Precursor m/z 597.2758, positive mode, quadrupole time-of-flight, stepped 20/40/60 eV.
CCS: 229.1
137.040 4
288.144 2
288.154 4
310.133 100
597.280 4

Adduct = [2M+Na]+
Formula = C16H18FN3O
